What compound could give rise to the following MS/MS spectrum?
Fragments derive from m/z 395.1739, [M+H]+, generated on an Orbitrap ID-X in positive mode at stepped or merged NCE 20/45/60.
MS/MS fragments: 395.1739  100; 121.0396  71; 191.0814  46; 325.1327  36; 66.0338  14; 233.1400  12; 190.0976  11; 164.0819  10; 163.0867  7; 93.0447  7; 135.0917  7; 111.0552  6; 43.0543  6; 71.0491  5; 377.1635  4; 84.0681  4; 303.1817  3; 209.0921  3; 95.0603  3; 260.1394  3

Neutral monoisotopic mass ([M+H]+): 395.1739 - 1.0073 = 394.1666 Da
formula_candidates=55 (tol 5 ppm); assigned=C18H26N4O4S; error=-2.2 ppm; rdbe=8
Product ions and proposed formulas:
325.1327 C14H21N4O3S+, loss of C4H6O
233.1400 C12H17N4O+, loss of C6H10O3S
191.0814 C10H11N2O2+, loss of C8H16N2O2S
190.0976 C10H12N3O+, loss of C8H15NO3S
164.0819 C8H10N3O+, loss of C10H17NO3S
163.0867 C9H11N2O+, loss of C9H16N2O3S
121.0396 C6H5N2O+, loss of C12H22N2O3S
93.0447 C5H5N2+, loss of C13H22N2O4S
66.0338 C4H4N+, loss of C14H23N3O4S
For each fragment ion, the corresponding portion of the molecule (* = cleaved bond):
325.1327 *Nc1cc(C(=O)N2CCN(C3CCS(=O)(=O)C3)CC2)ccn1
191.0814 *C(=O)c1ccnc(NC(=O)C(C)C)c1
190.0976 *c1cc(C(=O)N2CCN(*)CC2)ccn1
163.0867 *c1ccnc(NC(=O)C(C)C)c1
Our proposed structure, CC(C)C(=O)Nc1cc(C(=O)N2CCN(C3CCS(=O)(=O)C3)CC2)ccn1, matches the formula C18H26N4O4S.
